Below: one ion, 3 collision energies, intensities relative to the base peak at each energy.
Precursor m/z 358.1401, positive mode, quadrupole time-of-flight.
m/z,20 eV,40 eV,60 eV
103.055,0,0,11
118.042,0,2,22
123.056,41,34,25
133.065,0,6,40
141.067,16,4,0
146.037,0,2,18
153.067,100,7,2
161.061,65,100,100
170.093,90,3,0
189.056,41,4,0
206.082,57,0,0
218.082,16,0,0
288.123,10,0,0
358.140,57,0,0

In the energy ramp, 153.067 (C7H9N2O2+) starts as the base peak and 161.061 (C10H9O2+) ends as it.
{"adduct": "[M+H]+", "fragments": "288.123 C16H18NO4+, 218.082 C12H12NO3+, 206.082 C11H12NO3+, 189.056 C11H9O3+, 170.093 C7H12N3O2+, 161.061 C10H9O2+, 153.067 C7H9N2O2+, 146.037 C7H4N3O+", "formula": "C18H19N3O5", "smiles": "COc1ccc2c(CC(=O)NC3(c4ncon4)CCOCC3)coc2c1", "name": "2-(6-methoxy-1-benzofuran-3-yl)-N-[4-(1,2,4-oxadiazol-3-yl)oxan-4-yl]acetamide"}
